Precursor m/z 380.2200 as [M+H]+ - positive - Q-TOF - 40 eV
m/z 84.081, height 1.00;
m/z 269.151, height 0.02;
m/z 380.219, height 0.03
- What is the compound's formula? C20H25N7O
- What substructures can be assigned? amide, tertiary amine, benzene ring, piperazine, pyrrolidine
- SMILES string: Cc1nnc2c3ccccc3c(N3CCN(C(=O)CN4CCCC4)CC3)nn12
